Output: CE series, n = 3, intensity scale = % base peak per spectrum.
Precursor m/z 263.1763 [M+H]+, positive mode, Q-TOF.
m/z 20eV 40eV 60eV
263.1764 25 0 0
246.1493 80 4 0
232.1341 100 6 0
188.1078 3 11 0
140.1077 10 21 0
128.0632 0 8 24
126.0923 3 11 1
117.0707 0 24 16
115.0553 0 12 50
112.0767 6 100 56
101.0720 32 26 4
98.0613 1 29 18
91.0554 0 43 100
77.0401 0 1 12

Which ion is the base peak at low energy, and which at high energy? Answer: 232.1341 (C14H18NO2+) and 91.0554 (C7H7+), respectively.
FRAGMENTS	246.1493 C15H20NO2+, 232.1341 C14H18NO2+, 188.1078 C12H14NO+, 140.1077 C8H14NO+, 128.0632 C10H8+, 126.0923 C7H12NO+, 117.0707 C9H9+, 115.0553 C9H7+
FORMULA	C15H22N2O2
SMILES	CN(CCN)C(=O)C1CCCOC1c1ccccc1
NAME	N-(2-aminoethyl)-N-methyl-2-phenyloxane-3-carboxamide
